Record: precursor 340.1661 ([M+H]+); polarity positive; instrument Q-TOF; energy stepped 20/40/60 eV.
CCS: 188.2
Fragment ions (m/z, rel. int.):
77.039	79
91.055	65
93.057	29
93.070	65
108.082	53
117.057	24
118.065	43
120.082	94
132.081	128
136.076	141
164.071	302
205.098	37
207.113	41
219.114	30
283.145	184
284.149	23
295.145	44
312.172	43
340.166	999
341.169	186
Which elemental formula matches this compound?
C19H21N3O3
Proposed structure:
N1(c2ccccc2)CCN(C(=O)c2cc(O)nc(C(C)C)c2)CC1=O
